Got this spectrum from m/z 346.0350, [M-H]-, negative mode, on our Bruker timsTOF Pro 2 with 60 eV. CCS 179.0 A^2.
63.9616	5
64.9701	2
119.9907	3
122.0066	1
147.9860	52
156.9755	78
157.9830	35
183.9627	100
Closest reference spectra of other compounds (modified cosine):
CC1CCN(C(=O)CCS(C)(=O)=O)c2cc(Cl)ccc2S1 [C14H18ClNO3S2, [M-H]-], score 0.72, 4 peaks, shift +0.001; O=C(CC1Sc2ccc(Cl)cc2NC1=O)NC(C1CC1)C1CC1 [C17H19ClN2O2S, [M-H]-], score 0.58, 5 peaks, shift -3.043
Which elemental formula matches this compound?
C14H18ClNO3S2
Which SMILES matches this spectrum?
CCSc1ccc(Cl)cc1NC(=O)CC1CCS(=O)(=O)C1
